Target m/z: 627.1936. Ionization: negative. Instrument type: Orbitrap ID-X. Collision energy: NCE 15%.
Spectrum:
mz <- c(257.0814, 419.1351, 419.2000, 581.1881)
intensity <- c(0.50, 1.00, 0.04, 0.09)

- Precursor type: [M+HCOO]-
- Determine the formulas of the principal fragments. 581.1881 C27H33O14-; 419.1351 C21H23O9-; 257.0814 C15H13O4-
- Neutral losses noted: CH2O2 (formic acid from the adduct) to 581.1881
- Identify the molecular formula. C27H34O14
- Classification: Stilbenes
- Compound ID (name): Gnetifolin K
- Structure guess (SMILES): COc1cc(C=Cc2cc(O)cc(OC3OC(CO)C(O)C(O)C3O)c2)ccc1OC1OC(CO)C(O)C(O)C1O
- Documented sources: Gnetum gnemon
